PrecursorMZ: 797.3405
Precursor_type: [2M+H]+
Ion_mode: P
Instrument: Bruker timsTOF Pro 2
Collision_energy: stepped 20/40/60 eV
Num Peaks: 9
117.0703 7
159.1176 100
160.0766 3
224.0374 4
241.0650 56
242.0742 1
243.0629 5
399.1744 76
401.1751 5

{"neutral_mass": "398.1664", "formula": "C22H26N2O3S", "precursor_ion": "C44H53N4O6S2+", "groups": "amide, sulfonamide, benzene ring", "smiles": "CC(C)c1ccc2c(c1)C(NC(=O)c1cc3c(c(S(N)(=O)=O)c1)CCC3)CC2"}
